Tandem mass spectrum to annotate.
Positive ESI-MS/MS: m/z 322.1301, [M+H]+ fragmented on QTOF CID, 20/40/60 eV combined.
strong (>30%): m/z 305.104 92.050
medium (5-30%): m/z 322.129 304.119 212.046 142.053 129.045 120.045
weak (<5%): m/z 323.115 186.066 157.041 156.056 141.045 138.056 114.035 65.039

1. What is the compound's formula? C17H15N5O2
2. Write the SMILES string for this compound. n1c(C(N)=O)ccn1-c1ccc(NC(=O)c2cccc(C)n2)cc1
